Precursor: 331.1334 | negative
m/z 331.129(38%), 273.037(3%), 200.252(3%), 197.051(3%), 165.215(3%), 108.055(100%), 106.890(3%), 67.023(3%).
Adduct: [M-H]-
Candidate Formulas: C17H21ClN4O (+0.9 ppm), C15H26ClN2O2P (-4.1 ppm), C10H24N2O10 (-7.3 ppm); 60 CHNOPSFCl formulas within 10 ppm
Formula: C17H21ClN4O
Precursor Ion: C17H20ClN4O-
Rdbe: 9
Smiles: Cc1nnc(C(C)NC(=O)C2(c3cccc(Cl)c3)CC(C)C2)[nH]1
Instrument: Bruker timsTOF Pro 2
Collision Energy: 20 eV
Ccs: 191.1
